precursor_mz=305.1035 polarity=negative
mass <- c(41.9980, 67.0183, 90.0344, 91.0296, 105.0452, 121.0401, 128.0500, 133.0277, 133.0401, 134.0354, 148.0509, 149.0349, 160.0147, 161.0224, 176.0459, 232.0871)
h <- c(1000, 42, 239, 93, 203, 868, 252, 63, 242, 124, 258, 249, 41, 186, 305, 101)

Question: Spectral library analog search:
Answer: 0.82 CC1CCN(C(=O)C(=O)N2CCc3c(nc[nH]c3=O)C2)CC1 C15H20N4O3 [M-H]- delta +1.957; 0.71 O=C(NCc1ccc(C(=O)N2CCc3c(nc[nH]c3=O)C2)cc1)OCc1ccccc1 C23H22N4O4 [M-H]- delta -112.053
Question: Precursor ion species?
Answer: [M-H]-
Question: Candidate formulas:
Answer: C14H18ClF3N2 (-0.9 ppm), C14H20F2O3S (+2.1 ppm), C17H14N4O2 (-2.9 ppm), C11H19ClN4O4 (+4.2 ppm); 23 CHNOPSFCl formulas within 5 ppm
Question: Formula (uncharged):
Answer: C17H14N4O2
Question: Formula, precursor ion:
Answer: C17H13N4O2-
Question: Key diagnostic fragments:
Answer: 41.9980 = cyanate
Question: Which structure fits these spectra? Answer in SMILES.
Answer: c1ccc2c(C(=O)N3CCc4c(nc[nH]c4=O)C3)cncc2c1
Question: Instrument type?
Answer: Orbitrap ID-X
Question: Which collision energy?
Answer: NCE 60
